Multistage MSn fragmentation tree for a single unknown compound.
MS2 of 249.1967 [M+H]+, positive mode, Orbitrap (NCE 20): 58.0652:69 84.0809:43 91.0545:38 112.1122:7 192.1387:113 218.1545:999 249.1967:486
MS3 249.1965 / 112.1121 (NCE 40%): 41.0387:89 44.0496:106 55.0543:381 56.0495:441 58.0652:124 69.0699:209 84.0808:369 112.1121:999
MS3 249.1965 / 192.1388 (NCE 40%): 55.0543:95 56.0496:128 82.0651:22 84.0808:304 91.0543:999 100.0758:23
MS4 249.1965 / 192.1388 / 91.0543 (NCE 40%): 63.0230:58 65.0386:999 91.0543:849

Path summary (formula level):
C15H25N2O+, minus C8H11NO gives C7H14N+
C15H25N2O+, minus C3H7N gives C12H18NO+, minus C5H11NO gives C7H7+
- Suggest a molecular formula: C15H24N2O
- Proposed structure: CNCCN1CCC(OCc2ccccc2)CC1
